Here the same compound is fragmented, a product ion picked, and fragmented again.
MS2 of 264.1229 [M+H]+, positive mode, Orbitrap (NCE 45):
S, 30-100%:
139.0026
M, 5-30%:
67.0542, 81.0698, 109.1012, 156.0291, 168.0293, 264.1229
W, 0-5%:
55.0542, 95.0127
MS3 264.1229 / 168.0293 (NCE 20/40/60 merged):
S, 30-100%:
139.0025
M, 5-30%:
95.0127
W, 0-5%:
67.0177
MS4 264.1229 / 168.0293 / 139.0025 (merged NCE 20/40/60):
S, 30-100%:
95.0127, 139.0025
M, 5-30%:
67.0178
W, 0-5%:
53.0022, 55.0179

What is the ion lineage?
C14H18NO4+, minus C7H12 gives C7H6NO4+, minus CH3N gives C6H3O4+
formula: C14H17NO4
smiles: O=C(O)c1ccc(C(=O)N2CC3CCCCC3C2)o1
